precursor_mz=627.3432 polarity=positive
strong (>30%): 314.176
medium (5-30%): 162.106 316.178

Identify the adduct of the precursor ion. [2M+H]+. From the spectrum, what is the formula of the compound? C19H23NO3. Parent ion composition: C38H47N2O6+. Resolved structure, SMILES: c12c(C)ccc(C)c1oc(C(=O)N1CC3(CCOCC3)C1)c2C. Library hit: 2-(3,4,7-trimethyl-1-benzofuran-2-carbonyl)-7-oxa-2-azaspiro[3.5]nonane. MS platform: Bruker timsTOF Pro 2. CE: 20 eV. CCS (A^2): 244.6.
